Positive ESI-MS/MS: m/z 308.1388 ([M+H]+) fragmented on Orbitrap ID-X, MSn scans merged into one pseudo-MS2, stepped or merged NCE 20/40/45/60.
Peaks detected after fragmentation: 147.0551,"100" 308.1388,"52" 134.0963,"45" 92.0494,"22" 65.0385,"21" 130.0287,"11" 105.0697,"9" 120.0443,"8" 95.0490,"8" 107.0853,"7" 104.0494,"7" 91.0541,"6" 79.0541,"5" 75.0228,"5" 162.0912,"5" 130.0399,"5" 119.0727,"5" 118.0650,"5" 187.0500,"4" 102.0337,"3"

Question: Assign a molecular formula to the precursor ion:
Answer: C18H18N3O2+
Question: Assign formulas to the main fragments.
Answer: 147.0551 C8H7N2O+, 134.0963 C9H12N+, 130.0287 C8H4NO+, 107.0853 C8H11+, 105.0697 C8H9+
Question: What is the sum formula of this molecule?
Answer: C18H17N3O2
Question: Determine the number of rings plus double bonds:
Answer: 12
Question: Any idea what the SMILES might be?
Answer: c12ccccc1c(=O)n(CC(=O)Nc1cc(C)ccc1C)cn2
